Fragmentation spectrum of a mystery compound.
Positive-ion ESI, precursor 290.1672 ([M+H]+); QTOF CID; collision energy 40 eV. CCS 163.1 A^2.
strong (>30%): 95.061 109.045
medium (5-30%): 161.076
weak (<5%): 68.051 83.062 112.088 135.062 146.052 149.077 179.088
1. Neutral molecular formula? C16H20FN3O
2. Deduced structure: Cc1c[nH]c(CNC(=O)CC(C)Cc2cccc(F)c2)n1
